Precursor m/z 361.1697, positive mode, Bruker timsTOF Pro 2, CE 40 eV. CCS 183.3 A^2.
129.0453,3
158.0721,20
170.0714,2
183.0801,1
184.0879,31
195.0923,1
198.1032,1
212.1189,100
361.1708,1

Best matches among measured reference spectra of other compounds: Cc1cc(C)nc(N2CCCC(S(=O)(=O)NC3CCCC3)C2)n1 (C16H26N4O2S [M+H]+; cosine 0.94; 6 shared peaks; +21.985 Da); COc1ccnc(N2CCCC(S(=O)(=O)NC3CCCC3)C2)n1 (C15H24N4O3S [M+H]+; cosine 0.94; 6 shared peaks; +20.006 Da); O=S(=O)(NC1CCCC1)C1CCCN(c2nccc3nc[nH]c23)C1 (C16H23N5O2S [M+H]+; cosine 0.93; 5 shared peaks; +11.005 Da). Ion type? [M+H]+. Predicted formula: C18H24N4O2S. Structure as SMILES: O=S(=O)(NC1CCCC1)C1CCCN(c2cnc3ccccc3n2)C1.
